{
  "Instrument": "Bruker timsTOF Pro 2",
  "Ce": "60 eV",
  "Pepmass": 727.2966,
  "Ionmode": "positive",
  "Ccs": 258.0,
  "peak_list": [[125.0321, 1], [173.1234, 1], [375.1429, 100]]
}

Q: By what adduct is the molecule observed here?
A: [2M+Na]+
Q: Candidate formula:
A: C19H20N4O3
Q: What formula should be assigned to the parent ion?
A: C38H40N8NaO6+
Q: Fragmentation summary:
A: 375.1429 C19H20N4NaO3+
Q: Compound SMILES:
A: CN1C(=O)CC(CNC(=O)c2cc3ccccc3o2)C1c1nccn1C
